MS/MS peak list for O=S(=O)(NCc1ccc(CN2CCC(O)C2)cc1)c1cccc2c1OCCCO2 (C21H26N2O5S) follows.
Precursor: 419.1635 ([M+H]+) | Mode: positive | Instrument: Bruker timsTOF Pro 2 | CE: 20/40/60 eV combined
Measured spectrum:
91.055	325	C7H7+
105.071	23	C8H9+
118.066	262	C8H8N+
119.074	202	C8H9N+
134.061	73
197.027	166	C9H9O3S+
332.096	92	C17H18NO4S+
419.164	999	C21H27N2O5S+
CCS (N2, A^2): 192.2
